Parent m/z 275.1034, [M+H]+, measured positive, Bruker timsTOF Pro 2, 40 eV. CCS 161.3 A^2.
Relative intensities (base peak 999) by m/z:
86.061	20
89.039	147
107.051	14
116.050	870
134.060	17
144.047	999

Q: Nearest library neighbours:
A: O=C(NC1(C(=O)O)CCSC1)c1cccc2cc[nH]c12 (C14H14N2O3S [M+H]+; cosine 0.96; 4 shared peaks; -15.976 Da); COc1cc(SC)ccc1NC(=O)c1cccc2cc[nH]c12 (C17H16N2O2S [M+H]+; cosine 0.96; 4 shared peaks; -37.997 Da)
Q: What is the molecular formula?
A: C14H14N2O4
Q: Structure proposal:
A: C(=O)(c1cccc(CC#N)c1)N1CCOCC1C(=O)O
